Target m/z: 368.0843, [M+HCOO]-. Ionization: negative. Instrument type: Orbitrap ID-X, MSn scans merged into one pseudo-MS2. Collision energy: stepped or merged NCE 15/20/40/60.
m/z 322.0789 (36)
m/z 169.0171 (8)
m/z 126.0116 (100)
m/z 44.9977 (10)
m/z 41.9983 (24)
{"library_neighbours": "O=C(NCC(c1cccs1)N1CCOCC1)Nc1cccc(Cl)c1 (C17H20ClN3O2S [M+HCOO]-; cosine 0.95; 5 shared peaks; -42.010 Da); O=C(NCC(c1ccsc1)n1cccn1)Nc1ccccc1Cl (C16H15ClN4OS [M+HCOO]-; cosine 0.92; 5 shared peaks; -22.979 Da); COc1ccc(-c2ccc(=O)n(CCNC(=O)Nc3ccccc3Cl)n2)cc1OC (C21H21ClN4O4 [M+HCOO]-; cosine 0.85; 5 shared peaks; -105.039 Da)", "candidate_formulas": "C15H18ClN3OS (+0.6 ppm), C13H11F6N3 (+1.2 ppm), C12H13N5O6 (-1.5 ppm), C14H20Cl2FNO2 (+1.8 ppm), C11H19FN3O3PS (-2.4 ppm); 33 CHNOPSFCl formulas within 5 ppm", "formula": "C15H18ClN3OS", "fragments": "322.0789 C15H17ClN3OS-; 169.0171 C7H6ClN2O-; 126.0116 C6H5ClN-; 41.9983 CNO-", "neutral_losses": "CH2O2 (formic acid from the adduct) to 322.0789", "smiles": "CN(C)C(CNC(=O)Nc1ccc(Cl)cc1)c1cccs1"}
